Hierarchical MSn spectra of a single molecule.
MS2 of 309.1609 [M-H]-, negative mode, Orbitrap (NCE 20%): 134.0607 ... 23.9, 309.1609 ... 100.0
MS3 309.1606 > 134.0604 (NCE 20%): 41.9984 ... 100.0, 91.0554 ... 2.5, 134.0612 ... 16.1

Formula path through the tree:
C19H21N2O2- -(C11H13NO)-> C8H8NO-
Anyone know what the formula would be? C19H22N2O2. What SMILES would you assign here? Cc1ccccc1C(=O)NC(C)CNC(=O)c1ccccc1C. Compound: 2-methyl-N-{1-methyl-2-[(2-methylbenzoyl)amino]ethyl}benzamide.
